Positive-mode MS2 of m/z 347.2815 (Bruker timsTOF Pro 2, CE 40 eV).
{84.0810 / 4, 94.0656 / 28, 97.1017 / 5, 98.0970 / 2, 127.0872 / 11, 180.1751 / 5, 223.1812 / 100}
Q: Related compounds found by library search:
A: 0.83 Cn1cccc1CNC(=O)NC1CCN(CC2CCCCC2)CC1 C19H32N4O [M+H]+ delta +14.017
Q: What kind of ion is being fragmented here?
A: [M+H]+
Q: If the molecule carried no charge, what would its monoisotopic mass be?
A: 346.2733
Q: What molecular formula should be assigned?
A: C20H34N4O
Q: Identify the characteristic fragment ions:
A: 84.0810 = tetrahydropyridinium (piperidine type)
Q: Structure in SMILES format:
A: C1CCCC(CN2CCC(NC(=O)N(C)Cc3cccn3C)CC2)C1
